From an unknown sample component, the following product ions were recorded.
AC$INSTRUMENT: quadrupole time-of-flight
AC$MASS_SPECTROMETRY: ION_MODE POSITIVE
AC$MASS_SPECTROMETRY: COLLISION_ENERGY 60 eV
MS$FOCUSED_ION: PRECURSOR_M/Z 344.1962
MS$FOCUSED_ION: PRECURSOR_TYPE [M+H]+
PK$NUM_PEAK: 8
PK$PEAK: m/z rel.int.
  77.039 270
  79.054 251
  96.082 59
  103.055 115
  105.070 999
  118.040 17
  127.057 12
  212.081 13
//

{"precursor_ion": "C19H26N3O3+", "diagnostic_ions": "77.039 = phenyl", "formula": "C19H25N3O3", "rdbe": "9", "smiles": "C1C(Cn2cccn2)CC(NC(=O)COCc2cccc(C)c2)C1O"}
